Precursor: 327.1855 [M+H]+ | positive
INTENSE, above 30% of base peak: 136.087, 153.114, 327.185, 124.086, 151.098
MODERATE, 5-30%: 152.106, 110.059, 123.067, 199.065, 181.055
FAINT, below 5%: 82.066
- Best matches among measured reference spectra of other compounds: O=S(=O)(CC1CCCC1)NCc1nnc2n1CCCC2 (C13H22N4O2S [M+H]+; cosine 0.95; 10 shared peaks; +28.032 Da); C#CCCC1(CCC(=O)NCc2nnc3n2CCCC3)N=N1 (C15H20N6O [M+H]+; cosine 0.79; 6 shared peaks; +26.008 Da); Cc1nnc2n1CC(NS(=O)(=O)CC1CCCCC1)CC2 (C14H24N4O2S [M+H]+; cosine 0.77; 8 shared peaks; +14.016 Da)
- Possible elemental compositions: C13H20F2N8 (+1.0 ppm), C15H32ClO3P (+1.4 ppm), C15H26N4O2S (+1.8 ppm); 29 CHNOPSFCl formulas within 10 ppm
- Determine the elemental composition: C15H26N4O2S
- Give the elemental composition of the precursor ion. C15H27N4O2S+
- Label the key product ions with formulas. 153.114 C7H13N4+; 151.098 C7H11N4+; 136.087 C7H10N3+; 124.086 C6H10N3+; 123.067 C5H7N4+
- What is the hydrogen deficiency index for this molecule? 5
- Output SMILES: O=S(=O)(CCC1CCCCC1)NCc1nnc2n1CCCC2
- Instrument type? Bruker timsTOF Pro 2
- Energy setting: 40 eV
- Collision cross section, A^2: 186.0
